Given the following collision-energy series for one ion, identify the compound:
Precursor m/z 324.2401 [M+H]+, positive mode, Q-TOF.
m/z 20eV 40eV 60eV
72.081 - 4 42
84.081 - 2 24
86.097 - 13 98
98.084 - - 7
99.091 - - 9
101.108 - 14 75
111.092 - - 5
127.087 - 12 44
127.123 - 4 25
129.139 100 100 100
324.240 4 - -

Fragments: 129.139 C7H17N2+; 127.123 C7H15N2+; 127.087 C6H11N2O+; 101.108 C5H13N2+; 86.097 C5H12N+; 84.081 C5H10N+; 72.081 C4H10N+
Formula: C16H29N5O2
Smiles: C(C)(C)c1noc(CCCNC(=O)N2CCCN(CC)CC2)n1
